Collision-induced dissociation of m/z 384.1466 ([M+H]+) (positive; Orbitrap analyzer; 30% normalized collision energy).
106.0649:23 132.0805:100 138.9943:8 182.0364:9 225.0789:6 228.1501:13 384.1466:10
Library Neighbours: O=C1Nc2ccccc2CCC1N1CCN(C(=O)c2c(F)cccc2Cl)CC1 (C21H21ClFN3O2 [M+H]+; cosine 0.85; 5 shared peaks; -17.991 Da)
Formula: C21H22ClN3O2
Smiles: O=C1Nc2ccccc2CCC1N1CCN(C(=O)c2cccc(Cl)c2)CC1
